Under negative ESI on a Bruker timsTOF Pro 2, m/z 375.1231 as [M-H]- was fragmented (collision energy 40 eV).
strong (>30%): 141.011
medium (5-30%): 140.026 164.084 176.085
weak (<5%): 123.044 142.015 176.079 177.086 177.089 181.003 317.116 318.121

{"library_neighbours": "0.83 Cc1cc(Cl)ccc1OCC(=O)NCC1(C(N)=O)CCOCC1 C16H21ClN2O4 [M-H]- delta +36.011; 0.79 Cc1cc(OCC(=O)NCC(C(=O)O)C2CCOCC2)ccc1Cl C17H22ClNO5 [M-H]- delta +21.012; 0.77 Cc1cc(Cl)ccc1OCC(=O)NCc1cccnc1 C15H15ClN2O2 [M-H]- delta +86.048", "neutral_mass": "376.1302", "formula": "C18H21ClN4O3", "precursor_ion": "C18H20ClN4O3-", "fragments": "317.116 C16H18ClN4O-; 164.084 C8H10N3O-; 141.011 C7H6ClO-", "rdbe": "10", "smiles": "Cc1cc(Cl)ccc1OCC(=O)NCC1CCn2ncc(C(N)=O)c2C1"}
